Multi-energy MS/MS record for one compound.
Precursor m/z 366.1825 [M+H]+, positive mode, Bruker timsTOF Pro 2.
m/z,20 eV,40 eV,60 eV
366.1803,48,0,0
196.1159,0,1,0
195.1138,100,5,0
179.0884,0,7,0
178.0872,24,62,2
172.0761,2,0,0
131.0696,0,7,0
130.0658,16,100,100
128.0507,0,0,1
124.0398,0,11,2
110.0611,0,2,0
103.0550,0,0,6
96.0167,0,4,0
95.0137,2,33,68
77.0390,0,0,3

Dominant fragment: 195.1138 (C10H15N2O2+) at low energy, 130.0658 (C9H8N+) at high energy.
State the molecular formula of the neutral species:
C21H23N3O3
Which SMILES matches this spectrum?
O=C(CCc1c[nH]c2ccccc12)NC1CCN(C(=O)c2ccco2)CC1
